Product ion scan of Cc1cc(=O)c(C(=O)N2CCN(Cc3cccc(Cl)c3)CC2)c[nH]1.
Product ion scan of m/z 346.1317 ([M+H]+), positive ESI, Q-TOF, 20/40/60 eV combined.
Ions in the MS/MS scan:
**low abundance, ≤ 5 %** 80.0507 [C5H6N+]	85.0772 [C4H9N2+]	108.0454 [C6H6NO+]	168.0584 [C9H11ClN+]	303.0906 [C16H16ClN2O2+]	328.1230 [C18H19ClN3O+]
**less abundant, 5–30 %** 92.0506 [C6H6N+]	135.0563	211.1008 [C11H16ClN2+]
**abundant, > 30 %** 125.0162 [C7H6Cl+]	136.0407 [C7H6NO2+]	179.0825	346.1329 [C18H21ClN3O2+]
CCS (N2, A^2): 180.8
